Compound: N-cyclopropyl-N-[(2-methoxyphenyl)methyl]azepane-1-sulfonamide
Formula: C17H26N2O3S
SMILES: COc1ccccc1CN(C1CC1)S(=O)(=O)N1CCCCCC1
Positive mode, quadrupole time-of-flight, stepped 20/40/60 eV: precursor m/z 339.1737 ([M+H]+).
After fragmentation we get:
+++ >30%	121.067; 91.055 [C7H7+]
++ 5-30%	188.073 [C8H14NO2S+]; 105.068 [C8H9+]
+ <5%	283.094; 226.067
CCS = 260.8
